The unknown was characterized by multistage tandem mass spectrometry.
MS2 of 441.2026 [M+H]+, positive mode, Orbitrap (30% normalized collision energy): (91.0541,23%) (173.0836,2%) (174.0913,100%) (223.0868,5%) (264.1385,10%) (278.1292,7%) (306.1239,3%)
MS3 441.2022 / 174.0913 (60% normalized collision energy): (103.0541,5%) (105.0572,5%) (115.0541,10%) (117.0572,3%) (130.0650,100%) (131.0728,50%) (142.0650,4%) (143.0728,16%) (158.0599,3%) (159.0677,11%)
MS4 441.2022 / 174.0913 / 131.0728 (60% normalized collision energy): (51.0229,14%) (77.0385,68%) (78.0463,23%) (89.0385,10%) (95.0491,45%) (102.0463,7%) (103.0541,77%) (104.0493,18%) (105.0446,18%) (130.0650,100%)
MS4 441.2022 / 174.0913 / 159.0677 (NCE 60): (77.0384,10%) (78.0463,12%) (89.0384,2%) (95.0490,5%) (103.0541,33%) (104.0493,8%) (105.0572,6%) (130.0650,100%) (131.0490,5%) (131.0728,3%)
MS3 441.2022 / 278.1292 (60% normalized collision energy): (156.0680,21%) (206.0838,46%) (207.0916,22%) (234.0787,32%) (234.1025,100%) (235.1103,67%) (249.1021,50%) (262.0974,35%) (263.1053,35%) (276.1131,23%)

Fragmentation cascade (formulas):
C25H25N6O2+, minus C14H13N5O gives C11H12NO+, minus C2H3O gives C9H9N+
C25H25N6O2+, minus C14H13N5O gives C11H12NO+, minus CH3 gives C10H9NO+
FORMULA	C25H24N6O2
SMILES	COc1ccc2[nH]cc(CCNC(=O)c3nnn(Cc4ccccc4)c3-n3cccc3)c2c1
